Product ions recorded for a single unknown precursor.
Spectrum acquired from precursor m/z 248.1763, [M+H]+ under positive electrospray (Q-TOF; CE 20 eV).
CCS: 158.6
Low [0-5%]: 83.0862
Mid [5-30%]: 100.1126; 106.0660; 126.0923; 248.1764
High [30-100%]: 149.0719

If [M+H]+ is correct, the neutral compound is 248.1763 - 1.0073 = 247.1690 Da.
5 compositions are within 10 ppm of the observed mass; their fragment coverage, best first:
C14H21N3O +2.3 ppm, 100%
C11H22FN3O2 -2.4 ppm, 20%
C12H26NO2P -4.4 ppm, 20%
C13H26ClNO -5.1 ppm, 13%
C7H18FN9 +8.5 ppm, 13%
Since C14H21N3O explains more fragment intensity than any rival, it was chosen (+2.3 ppm, RDBE 6).
Working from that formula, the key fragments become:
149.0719 C8H9N2O+, loss of C6H13N
126.0923 C7H12NO+, loss of C7H10N2
106.0660 C7H8N+, loss of C7H14N2O
100.1126 C6H14N+, loss of C8H8N2O
Interpreted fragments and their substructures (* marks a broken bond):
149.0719 *C(=O)NCc1cccc(C)n1
126.0923 *C(=O)N1C(C)CCC1C
106.0660 *Cc1cccc(C)n1
100.1126 *N1C(C)CCC1C
Best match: 2,5-dimethyl-N-[(6-methylpyridin-2-yl)methyl]pyrrolidine-1-carboxamide (C14H21N3O), SMILES Cc1cccc(CNC(=O)N2C(C)CCC2C)n1
